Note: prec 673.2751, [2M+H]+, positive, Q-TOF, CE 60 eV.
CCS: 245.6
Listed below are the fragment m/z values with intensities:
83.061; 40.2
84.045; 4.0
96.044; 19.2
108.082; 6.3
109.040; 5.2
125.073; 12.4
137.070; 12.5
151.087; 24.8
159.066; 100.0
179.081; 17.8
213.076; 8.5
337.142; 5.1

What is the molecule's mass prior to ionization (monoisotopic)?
336.1335
Composition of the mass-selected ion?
C34H33N12O4+
Top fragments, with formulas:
337.142 C17H17N6O2+; 213.076 C11H9N4O+; 159.066 C8H7N4+; 151.087 C8H11N2O+; 137.070 C7H9N2O+; 109.040 C5H5N2O+; 96.044 C5H6NO+; 83.061 C4H7N2+
The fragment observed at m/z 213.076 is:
C11H9N4O+
Molecular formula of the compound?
C17H16N6O2
double_bond_equivalents:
13
Groups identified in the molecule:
benzene ring; pyrazole
Structure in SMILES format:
c1ccc2c(-c3noc(CCCc4nc(C5CC5)no4)n3)n[nH]c2c1
